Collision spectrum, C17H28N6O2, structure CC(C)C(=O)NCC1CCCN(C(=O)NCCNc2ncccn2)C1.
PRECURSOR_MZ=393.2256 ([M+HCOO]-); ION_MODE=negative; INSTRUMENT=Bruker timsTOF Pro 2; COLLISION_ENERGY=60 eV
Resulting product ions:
5–30 %: m/z 181.1343 [C10H17N2O-]; 86.0609 [C4H8NO-]; 82.0665 [C5H8N-]
> 30 %: m/z 183.1499 [C10H19N2O-]
CCS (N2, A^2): 197.9
